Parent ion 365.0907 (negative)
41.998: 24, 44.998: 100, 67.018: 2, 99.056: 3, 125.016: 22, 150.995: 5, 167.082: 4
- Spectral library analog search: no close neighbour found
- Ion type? [M+HCOO]-
- Exact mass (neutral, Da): 320.0928
- Top-ranked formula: C16H17ClN2O3
- Formula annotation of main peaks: 41.998 CNO-
- What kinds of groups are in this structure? amide; benzene ring; furan; aryl chloride
- Molecular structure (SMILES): O=C(Cc1ccc(Cl)cc1)NCCCNC(=O)c1ccco1
- Compound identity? N-(3-{[(4-chlorophenyl)acetyl]amino}propyl)furan-2-carboxamide
- Instrument: Orbitrap ID-X
- CE: 60% (normalized)
